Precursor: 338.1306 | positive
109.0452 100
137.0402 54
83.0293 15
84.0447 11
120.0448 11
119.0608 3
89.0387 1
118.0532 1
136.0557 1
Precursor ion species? [M+H]+
Formula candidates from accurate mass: C19H16FN3O2 (+2.0 ppm), C12H13F2N9O (+6.6 ppm), C14H14F3N7 (-8.8 ppm); 62 CHNOPSFCl formulas within 10 ppm
Which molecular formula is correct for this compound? C19H16FN3O2
List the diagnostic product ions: 109.0452 = fluorobenzyl
What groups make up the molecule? amide, benzene ring, pyrimidine, aryl fluoride
Candidate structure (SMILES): Cc1cc(=O)[nH]c(-c2ccc(NC(=O)c3cc(F)ccc3C)cc2)n1
Record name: 5-fluoro-2-methyl-N-[4-(4-methyl-6-oxo-1,6-dihydropyrimidin-2-yl)phenyl]benzamide
MS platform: Bruker timsTOF Pro 2
CE: 60 eV
CCS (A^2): 189.4
